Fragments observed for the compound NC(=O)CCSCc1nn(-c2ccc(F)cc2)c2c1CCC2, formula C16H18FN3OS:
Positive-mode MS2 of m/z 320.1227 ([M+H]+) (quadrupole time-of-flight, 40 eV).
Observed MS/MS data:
TALL [>30%] | 215.0987
MEDIUM [5-30%] | 174.0721,175.0794,188.0879,135.0485,148.0568
SHORT [<5%] | 122.0411,187.0672,173.0556,200.0761,67.0546,94.0657
Ion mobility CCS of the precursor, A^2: 173.1
